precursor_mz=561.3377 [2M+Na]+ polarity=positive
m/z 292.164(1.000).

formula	C13H23N3O3
precursor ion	C26H46N6NaO6+
instrument	Bruker timsTOF Pro 2
collision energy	40 eV
ccs	239.1
